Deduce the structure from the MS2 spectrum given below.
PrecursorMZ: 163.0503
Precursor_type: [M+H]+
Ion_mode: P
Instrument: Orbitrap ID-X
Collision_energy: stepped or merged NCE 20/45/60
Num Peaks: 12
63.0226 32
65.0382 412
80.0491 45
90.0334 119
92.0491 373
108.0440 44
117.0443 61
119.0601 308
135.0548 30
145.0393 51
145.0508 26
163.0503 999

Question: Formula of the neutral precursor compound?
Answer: C8H6N2O2
Question: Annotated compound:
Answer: 1H-Indazole-6-carboxylic acid
Question: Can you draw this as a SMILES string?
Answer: O=C(O)c1ccc2cn[nH]c2c1
